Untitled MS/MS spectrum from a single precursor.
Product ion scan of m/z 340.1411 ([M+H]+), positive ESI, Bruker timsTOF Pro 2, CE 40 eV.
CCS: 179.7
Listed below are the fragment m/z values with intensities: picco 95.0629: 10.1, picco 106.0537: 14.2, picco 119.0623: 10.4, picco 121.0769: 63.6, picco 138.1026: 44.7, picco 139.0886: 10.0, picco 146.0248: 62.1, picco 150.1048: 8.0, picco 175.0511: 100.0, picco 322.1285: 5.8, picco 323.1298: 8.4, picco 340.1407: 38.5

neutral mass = 339.1331
precursor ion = C17H18N5O3+
formula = C17H17N5O3
rdbe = 12
groups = amide, benzene ring, imidazole, pyrimidine
smiles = O=C(Cn1c(=O)[nH]c2ccccc2c1=O)NC1CCc2nccn2C1
